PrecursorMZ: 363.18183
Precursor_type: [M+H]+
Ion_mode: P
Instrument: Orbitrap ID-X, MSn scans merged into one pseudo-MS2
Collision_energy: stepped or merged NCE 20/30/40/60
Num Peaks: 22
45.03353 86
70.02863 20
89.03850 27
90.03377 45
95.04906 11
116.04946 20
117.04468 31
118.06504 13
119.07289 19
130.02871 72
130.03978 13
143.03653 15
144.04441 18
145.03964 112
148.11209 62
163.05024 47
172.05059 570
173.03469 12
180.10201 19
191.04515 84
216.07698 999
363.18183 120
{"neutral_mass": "362.1743", "formula": "C21H22N4O2", "precursor_ion": "C21H23N4O2+", "fragments": "216.07698 C11H10N3O2+; 172.05059 C9H6N3O+; 148.11209 C10H14N+; 145.03964 C8H5N2O+; 130.02871 C8H4NO+", "smiles": "CCc1ccc(C2CNCCN2C(=O)c2n[nH]c(=O)c3ccccc23)cc1"}
